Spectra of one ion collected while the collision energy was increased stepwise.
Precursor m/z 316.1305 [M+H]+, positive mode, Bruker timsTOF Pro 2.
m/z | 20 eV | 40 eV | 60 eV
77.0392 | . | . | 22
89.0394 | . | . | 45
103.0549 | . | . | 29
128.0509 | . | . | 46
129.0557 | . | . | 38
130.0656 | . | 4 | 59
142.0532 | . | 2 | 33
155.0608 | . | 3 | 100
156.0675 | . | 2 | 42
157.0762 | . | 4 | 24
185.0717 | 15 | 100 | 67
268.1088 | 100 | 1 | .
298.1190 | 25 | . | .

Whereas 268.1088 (C15H14N3O2+) is the most intense fragment under gentle conditions, 155.0608 (C10H7N2+) prevails under harsh ones.
{"formula": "C16H17N3O4", "smiles": "O=C(O)c1ccn(-c2cccc(CNC(=O)C3CCOC3)c2)n1"}
